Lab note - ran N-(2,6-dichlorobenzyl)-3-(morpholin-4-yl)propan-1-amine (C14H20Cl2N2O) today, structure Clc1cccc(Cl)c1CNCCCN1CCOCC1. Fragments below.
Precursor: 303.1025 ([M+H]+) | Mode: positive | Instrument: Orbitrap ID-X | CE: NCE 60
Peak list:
> 30 %: m/z 100.0756 [C5H10NO+]	128.1069 [C7H14NO+]	158.9762 [C7H5Cl2+]
5–30 %: m/z 216.0342 [C10H12Cl2N+]
≤ 5 %: m/z 56.0494 [C3H6N+]	70.0650 [C4H8N+]	188.0027 [C8H8Cl2N+]
